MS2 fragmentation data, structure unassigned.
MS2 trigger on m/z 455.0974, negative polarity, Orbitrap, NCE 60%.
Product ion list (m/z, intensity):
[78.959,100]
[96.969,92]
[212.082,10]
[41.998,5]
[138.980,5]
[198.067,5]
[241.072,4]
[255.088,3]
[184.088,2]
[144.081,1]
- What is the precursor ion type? [M-H]-
- Fragment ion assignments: 138.980 C2H4O5P-, 96.969 H2O4P-, 78.959 O3P-, 41.998 CNO-
- Identify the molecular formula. C17H21N4O9P
- Double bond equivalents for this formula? 10
- Which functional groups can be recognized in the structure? alcohol, phosphate, benzene ring, pyrimidine
- Enter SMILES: Cc1cc2nc3c(=O)[nH]c(=O)nc-3n(CC(O)C(O)C(O)COP(=O)(O)O)c2cc1C
- What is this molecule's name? flavin mononucleotide
- Organisms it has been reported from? Homo sapiens
